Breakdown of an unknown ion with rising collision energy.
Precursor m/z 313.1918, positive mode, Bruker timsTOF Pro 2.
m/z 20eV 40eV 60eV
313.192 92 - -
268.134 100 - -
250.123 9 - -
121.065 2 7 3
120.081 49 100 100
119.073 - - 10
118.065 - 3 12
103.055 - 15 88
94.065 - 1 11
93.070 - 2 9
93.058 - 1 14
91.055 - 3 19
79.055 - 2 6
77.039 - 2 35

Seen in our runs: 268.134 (C17H18NO2+) tops the low-energy scan, 120.081 (C8H10N+) tops the high-energy scan.
adduct	[M+H]+
fragments	268.134 C17H18NO2+; 120.081 C8H10N+; 118.065 C8H8N+; 103.055 C8H7+; 94.065 C6H8N+; 93.058 C6H7N+; 91.055 C7H7+; 77.039 C6H5+
formula	C19H24N2O2
name	N-{4-[2-(dimethylamino)ethyl]phenyl}-3-hydroxy-2-phenylpropanamide
smiles	CN(C)CCc1ccc(NC(=O)C(CO)c2ccccc2)cc1
